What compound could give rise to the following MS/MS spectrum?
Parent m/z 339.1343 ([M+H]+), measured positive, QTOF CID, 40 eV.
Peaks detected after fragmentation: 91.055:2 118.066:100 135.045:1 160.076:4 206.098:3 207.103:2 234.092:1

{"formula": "C19H18N2O4", "smiles": "CC(=O)N1c2ccccc2CC1C(=O)NCc1cccc(C(=O)O)c1"}
